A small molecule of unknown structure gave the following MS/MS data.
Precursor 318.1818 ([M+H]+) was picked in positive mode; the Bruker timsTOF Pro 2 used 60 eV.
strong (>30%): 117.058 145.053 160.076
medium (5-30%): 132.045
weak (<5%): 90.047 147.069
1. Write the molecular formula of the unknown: C17H23N3O3
2. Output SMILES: COc1ccc2c(ccn2CC(=O)NCCN2CCOCC2)c1
